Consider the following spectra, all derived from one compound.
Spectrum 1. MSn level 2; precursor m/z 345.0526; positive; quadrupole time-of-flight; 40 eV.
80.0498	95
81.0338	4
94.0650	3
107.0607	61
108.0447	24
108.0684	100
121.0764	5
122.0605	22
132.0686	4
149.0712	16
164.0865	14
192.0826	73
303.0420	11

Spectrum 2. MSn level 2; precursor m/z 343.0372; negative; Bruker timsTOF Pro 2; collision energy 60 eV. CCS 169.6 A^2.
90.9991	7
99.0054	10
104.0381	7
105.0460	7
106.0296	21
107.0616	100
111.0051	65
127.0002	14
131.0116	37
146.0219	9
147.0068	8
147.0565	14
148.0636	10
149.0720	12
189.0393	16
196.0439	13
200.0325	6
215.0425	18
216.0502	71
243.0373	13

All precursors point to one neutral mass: 344.0453 from 345.0526 as [M+H]+; 344.0445 from 343.0372 as [M-H]-.
1. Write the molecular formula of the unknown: C14H11F3N2O3S
2. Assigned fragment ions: from the [M-H]- precursor, 149.0720 C8H9N2O-, 147.0565 C8H7N2O-, 131.0116 C6H2F3-, 111.0051 C6HF2-, 107.0616 C6H7N2-
3. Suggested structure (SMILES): CC(=O)Nc1cccc(NS(=O)(=O)c2ccc(F)c(F)c2F)c1
4. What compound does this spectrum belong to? N-[3-(2,3,4-trifluorobenzenesulfonamido)phenyl]acetamide
